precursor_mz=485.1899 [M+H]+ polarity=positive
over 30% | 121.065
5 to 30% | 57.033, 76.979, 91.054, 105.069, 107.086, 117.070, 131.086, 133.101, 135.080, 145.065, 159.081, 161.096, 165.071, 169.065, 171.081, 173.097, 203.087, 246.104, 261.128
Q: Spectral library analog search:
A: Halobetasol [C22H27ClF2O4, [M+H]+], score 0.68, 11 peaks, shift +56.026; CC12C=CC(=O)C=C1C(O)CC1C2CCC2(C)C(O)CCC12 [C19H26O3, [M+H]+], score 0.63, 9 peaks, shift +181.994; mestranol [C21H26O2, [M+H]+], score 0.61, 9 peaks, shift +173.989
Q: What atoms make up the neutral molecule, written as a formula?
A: C25H31ClF2O5
Q: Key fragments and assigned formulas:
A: 261.128 C16H18FO2+, 121.065 C8H9O+, 91.054 C7H7+
Q: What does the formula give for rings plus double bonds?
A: 9
Q: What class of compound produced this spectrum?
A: Pregnane steroids
Q: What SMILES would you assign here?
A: C1(F)CC2C3CC(C)C(OC(=O)CC)(C(=O)CCl)C3(C)CC(O)C2(F)C2(C)C=CC(=O)C=C12
Q: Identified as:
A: Halobetasol propionate
Q: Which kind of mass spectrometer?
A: Orbitrap ID-X
Q: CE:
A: NCE 60
